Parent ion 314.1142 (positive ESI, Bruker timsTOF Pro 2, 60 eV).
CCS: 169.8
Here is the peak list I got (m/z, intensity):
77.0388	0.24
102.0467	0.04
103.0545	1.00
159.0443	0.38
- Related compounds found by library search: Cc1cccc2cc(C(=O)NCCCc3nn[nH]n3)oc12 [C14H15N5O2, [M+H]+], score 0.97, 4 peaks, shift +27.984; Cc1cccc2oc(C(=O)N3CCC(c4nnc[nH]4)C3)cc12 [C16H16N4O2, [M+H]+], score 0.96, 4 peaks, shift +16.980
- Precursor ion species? [M+H]+
- What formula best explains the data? C16H15N3O4
- Which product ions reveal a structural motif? 77.0388 = phenyl
- SMILES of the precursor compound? Cc1cccc2cc(C(=O)N3CCOCC3c3ncon3)oc12
